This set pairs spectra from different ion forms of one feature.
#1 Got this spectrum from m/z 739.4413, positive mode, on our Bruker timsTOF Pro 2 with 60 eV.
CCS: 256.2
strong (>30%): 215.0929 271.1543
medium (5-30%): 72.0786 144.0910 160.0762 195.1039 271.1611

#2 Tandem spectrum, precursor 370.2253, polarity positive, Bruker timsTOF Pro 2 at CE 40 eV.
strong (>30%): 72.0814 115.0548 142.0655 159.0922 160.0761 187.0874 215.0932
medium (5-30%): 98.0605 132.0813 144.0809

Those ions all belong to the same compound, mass 369.2170 from 739.4413 as [2M+H]+, 369.2180 from 370.2253 as [M+H]+.
Q: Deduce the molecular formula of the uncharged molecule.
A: C20H27N5O2
Q: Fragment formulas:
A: from the [M+H]+ precursor, 215.0932 C11H11N4O+; 160.0761 C10H10NO+; 159.0922 C10H11N2+; 142.0655 C10H8N+; 72.0814 C4H10N+
Q: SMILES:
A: CC(C)(C)n1cc(C(=O)NC(Cc2ccccc2)C(=O)N2CCCC2)nn1
